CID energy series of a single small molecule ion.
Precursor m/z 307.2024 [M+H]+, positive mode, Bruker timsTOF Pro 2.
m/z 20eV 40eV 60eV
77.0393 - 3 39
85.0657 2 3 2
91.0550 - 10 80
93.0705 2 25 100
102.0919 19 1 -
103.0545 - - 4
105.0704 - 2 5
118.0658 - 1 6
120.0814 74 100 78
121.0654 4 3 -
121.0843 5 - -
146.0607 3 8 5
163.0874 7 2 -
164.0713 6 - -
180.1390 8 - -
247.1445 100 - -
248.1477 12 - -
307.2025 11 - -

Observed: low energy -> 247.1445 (C14H19N2O2+) base peak; high energy -> 93.0705 (C7H9+) base peak.
FRAGMENTS: 247.1445 C14H19N2O2+, 120.0814 C8H10N+, 102.0919 C5H12NO+, 93.0705 C7H9+, 91.0550 C7H7+, 77.0393 C6H5+
FORMULA: C17H26N2O3
SMILES: CC(C)OCc1ccccc1CNC(=O)NC1(C)CCOC1
